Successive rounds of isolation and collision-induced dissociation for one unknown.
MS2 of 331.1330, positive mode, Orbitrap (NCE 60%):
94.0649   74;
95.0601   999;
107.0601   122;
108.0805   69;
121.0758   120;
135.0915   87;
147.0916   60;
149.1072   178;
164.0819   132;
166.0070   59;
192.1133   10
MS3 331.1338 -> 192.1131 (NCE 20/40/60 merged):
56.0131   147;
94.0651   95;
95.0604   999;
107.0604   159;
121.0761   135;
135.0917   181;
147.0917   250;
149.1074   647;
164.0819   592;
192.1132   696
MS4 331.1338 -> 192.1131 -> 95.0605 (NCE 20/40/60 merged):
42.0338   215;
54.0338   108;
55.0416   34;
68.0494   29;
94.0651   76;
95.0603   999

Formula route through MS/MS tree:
C15H19N6OS+ -(C5H5N3S)-> C10H14N3O+ -(C5H7NO)-> C5H7N2+
1. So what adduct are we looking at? [M+H]+
2. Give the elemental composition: C15H18N6OS
3. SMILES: Cc1nsc(NC(=O)N2CCC(c3cnn(C)c3)CC2)c1C#N
